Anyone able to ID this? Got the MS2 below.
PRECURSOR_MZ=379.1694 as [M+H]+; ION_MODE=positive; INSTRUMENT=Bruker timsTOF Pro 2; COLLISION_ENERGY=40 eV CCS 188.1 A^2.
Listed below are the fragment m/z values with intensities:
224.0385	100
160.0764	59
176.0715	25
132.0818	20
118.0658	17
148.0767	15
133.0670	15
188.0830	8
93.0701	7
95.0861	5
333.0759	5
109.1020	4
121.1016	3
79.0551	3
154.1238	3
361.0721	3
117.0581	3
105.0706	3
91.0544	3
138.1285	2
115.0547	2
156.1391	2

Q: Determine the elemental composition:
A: C19H26N2O4S
Q: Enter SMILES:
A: O=C1CCCc2cc(S(=O)(=O)N3CCCC3C3CCOCC3)ccc2N1
